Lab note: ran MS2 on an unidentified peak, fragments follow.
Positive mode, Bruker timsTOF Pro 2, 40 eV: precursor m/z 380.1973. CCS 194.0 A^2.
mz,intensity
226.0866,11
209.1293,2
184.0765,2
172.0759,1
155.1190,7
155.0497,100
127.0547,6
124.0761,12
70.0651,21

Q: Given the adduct [M+H]+, what is the neutral mass? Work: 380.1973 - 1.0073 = 379.1900 Da.
10 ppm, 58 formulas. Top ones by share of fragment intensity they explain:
C15H25N9OS -0.7 ppm, 93%
C22H25N3O3 +1.1 ppm, 100%
C17H26ClN7O +3.4 ppm, 100%
C16H26N7O2P +3.9 ppm, 100%
C15H22FN9O2 +5.2 ppm, 100%
Result: C22H25N3O3 (+1.1 ppm, RDBE 12). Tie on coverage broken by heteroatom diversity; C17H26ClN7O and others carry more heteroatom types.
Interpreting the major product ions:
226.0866 C14H12NO2+, loss of C8H14N2O
155.1190 C8H15N2O+, loss of C14H11NO2
155.0497 C11H7O+, loss of C11H19N3O2
127.0547 C10H7+, loss of C12H19N3O3
124.0761 C7H10NO+, loss of C15H16N2O2
70.0651 C4H8N+, loss of C18H18N2O3; pyrrolinium (proline/pyrrolidine immonium)
Interpreted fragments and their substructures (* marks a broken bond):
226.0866 *C(=O)CCNC(=O)c1ccc2ccccc2c1
155.1190 *N1CCCC1C(=O)NC1CC1
155.0497 *C(=O)c1ccc2ccccc2c1
127.0547 *c1ccc2ccccc2c1
Formula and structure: C22H25N3O3; O=C(NCCC(=O)N1CCCC1C(=O)NC1CC1)c1ccc2ccccc2c1
Any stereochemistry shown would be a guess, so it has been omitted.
